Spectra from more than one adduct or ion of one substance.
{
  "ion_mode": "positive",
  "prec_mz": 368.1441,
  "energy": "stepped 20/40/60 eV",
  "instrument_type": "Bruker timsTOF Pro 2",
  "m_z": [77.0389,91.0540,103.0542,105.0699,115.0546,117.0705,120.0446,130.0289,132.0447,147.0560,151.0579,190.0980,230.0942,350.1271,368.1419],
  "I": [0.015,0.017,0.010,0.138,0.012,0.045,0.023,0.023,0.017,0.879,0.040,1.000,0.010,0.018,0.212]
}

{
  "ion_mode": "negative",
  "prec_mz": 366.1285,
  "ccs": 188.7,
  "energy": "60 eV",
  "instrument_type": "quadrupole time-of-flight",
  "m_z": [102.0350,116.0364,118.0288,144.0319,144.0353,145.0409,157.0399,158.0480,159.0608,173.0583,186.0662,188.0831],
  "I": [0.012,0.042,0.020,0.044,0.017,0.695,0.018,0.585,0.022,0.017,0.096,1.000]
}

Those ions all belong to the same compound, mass 367.1368 from 368.1441 as [M+H]+; 367.1358 from 366.1285 as [M-H]-.
FORMULA	C20H21N3O2S
FRAGMENTS	from the [M-H]- precursor, 188.0831 C10H10N3O-, 186.0662 C10H8N3O-, 158.0480 C9H6N2O-, 145.0409 C8H5N2O-, 144.0319 C8H4N2O-
SMILES	CN(Cc1nc2ccccc2c(=O)[nH]1)C(=O)CSCCc1ccccc1
